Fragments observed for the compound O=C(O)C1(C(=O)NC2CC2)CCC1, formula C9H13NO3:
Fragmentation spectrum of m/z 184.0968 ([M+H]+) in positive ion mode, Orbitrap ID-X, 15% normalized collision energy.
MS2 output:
{"msms": [[53.0386, 4, "C4H5+"], [58.0651, 100, "C3H8N+"], [81.0334, 5, "C5H5O+"], [84.0443, 3, "C4H6NO+"], [99.0440, 55, "C5H7O2+"], [123.0804, 3, "C8H11O+"], [127.0389, 10, "C6H7O3+"], [138.0549, 92, "C7H8NO2+"], [138.0913, 17, "C8H12NO+"], [166.0862, 58, "C9H12NO2+"], [184.0968, 19, "C9H14NO3+"]]}
